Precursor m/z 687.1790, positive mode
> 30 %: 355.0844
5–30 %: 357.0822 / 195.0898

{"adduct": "[2M+Na]+", "formula": "C15H16N4O3S", "precursor_ion": "C30H32N8NaO6S2+", "fragments": "195.0898 C11H12N2Na+", "smiles": "Cc1nc(CS(=O)(=O)c2nccn2-c2cccc(C)c2C)no1", "instrument": "Bruker timsTOF Pro 2", "collision_energy": "stepped 20/40/60 eV", "ccs": "251.2"}
